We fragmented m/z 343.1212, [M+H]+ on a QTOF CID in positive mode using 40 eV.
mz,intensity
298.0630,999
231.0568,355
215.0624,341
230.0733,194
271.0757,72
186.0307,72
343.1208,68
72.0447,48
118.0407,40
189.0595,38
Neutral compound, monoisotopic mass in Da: 342.1128
Q: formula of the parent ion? C17H16FN4O3+
Major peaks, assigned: 298.0630 C15H9FN3O3+; 230.0733 C12H9FN3O+; 72.0447 C3H6NO+
Can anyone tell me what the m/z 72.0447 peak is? C3H6NO+
Losses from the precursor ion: C2H7N (dimethylamine or ethylamine) to 298.0630
State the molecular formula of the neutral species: C17H15FN4O3
Anyone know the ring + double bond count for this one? 12
Groups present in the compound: amide; benzene ring; pyridine; aryl fluoride
Proposed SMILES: CN(C)C(=O)Cc1nc(-c2ccc(Oc3ccc(F)cc3)nc2)no1
